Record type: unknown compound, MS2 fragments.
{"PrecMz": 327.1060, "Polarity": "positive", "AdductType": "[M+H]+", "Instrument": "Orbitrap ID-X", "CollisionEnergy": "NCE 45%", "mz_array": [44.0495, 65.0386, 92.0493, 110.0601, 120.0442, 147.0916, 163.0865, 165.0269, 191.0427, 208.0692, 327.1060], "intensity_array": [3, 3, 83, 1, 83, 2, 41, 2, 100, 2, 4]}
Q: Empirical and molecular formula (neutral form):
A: C14H13F3N4O2
Q: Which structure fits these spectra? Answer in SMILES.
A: C(Cn1nc(C(F)(F)F)ccc1=O)NC(=O)Cc1cccnc1
